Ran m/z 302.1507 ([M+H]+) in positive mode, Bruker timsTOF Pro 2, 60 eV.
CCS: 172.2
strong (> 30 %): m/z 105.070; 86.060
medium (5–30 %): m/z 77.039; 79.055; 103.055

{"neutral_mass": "301.1426", "diagnostic_ions": "77.039 = phenyl", "formula": "C16H19N3O3", "smiles": "Cc1cccc(CC(=O)N2CCOCC2c2nc(C)no2)c1"}
